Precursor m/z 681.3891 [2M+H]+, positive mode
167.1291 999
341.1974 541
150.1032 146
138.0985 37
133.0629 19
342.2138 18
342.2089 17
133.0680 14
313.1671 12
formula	C19H24N4O2
fragments	341.1974 C19H25N4O2+; 167.1291 C8H15N4+; 150.1032 C8H12N3+
smiles	Cn1c(CNC(=O)CC2CCOc3ccccc32)nnc1C1CCC1
instrument	Bruker timsTOF Pro 2
collision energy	60 eV
ccs	247.0
